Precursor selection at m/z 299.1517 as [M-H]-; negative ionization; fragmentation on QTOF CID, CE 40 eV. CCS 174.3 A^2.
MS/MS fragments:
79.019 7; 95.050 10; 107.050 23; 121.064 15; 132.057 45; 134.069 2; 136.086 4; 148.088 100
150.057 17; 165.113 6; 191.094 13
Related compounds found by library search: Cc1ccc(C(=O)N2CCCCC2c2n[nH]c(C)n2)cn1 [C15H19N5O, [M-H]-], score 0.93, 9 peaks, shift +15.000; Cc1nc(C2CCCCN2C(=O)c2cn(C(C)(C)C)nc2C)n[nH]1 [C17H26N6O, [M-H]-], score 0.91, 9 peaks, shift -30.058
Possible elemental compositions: C8H22ClFN8O (+0.2 ppm), C16H20N4O2 (+1.2 ppm), C13H24ClF3N2 (+3.2 ppm), C9H17FN10O (+6.3 ppm); 25 CHNOPSFCl formulas within 10 ppm
Which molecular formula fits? C16H20N4O2
Peak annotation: 191.094 C9H11N4O-, 165.113 C8H13N4-, 150.057 C8H8NO2-, 148.088 C8H10N3-, 132.057 C7H6N3-, 107.050 C7H7O-, 95.050 C6H7O-, 79.019 C5H3O-
Connectivity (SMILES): Cc1nc(C2CCCCN2C(=O)c2ccoc2C2CC2)n[nH]1
